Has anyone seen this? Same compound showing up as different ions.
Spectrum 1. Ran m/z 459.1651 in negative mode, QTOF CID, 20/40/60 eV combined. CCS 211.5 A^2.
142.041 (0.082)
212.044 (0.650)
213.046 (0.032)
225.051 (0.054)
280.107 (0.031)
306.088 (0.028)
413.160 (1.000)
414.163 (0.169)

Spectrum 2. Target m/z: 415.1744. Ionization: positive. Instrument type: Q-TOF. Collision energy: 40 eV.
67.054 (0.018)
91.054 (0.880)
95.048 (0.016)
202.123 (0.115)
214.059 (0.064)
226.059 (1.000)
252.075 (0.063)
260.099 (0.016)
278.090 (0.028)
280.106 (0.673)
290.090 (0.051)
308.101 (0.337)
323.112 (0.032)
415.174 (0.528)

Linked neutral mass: 414.1669 from 459.1651 as [M+HCOO]-, 414.1671 from 415.1744 as [M+H]+
1. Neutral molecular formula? C22H21F3N4O
2. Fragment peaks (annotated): from the [M+HCOO]- precursor, 413.160 C22H20F3N4O-, 280.107 C14H13F3N3-, 212.044 C9H5F3N3-, 142.041 C8H4N3-
3. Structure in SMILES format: O=C(NCc1ccccc1)C1CCN(c2nc(C(F)(F)F)nc3ccccc23)CC1
